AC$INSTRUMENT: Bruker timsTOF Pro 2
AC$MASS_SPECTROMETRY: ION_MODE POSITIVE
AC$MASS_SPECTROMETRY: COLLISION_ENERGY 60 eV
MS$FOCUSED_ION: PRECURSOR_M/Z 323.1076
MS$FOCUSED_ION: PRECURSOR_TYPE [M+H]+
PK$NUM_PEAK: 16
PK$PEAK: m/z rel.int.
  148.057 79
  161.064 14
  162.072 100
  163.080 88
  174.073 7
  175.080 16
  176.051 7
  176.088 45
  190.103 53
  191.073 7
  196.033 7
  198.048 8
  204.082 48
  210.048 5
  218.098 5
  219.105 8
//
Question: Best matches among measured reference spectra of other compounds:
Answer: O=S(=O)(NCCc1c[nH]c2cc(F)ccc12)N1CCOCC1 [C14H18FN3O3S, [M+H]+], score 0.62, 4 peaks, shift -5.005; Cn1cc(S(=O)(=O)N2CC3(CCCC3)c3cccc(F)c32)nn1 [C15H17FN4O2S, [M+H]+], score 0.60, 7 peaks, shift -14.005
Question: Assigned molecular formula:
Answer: C15H16ClFN4O
Question: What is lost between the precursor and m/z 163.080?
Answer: C5H7ClN3O
Question: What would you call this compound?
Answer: 1-(8-chloro-6-fluoro-5-methyl-1,2,3,4-tetrahydroquinolin-1-yl)-2-(1H-1,2,4-triazol-1-yl)propan-1-one
Question: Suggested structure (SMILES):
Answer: Cc1c(F)cc(Cl)c2c1CCCN2C(=O)C(C)n1cncn1
